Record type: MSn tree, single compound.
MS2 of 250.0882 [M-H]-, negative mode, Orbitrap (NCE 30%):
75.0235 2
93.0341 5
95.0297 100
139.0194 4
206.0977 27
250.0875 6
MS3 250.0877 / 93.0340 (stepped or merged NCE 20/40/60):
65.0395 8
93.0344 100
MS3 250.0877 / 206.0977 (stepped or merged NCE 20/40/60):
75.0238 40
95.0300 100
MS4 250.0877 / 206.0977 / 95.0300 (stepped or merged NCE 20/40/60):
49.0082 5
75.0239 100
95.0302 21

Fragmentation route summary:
C13H13FNO3-, minus C7H8FNO2 gives C6H5O-
C13H13FNO3-, minus CO2 gives C12H13FNO-, minus C6H9NO gives C6H4F-
Formula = C13H14FNO3
Smiles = O=C(O)C1CCCN(C(=O)c2ccccc2F)C1
